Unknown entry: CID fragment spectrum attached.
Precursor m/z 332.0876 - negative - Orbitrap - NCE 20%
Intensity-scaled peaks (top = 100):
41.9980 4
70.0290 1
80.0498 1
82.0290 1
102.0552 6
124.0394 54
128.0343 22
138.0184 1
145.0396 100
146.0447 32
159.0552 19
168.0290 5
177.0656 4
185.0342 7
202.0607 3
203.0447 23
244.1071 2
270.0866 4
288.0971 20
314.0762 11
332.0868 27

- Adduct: [M-H]-
- Identify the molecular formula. C15H15N3O6
- Structure, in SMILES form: O=C(O)CCC(NC(=O)Cn1cnc2ccccc2c1=O)C(=O)O
